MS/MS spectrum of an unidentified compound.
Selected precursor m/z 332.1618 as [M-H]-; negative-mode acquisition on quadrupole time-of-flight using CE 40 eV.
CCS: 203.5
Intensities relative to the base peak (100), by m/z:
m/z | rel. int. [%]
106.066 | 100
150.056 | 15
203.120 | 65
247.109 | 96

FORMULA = C17H23N3O4
SMILES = Cc1cc(NC(=O)C2CCCN2C(=O)NC(C)C)ccc1C(=O)O
NAME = 2-methyl-4-[(2S)-1-[(propan-2-yl)carbamoyl]pyrrolidine-2-amido]benzoic acid
